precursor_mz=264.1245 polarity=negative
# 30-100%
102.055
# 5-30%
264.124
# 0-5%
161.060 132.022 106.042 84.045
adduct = [M-H]-
formula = C14H19NO4
smiles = CCOc1ccc(CC(=O)NCCCC(=O)O)cc1
instrument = Bruker timsTOF Pro 2
collision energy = 20/40/60 eV combined
ccs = 227.8
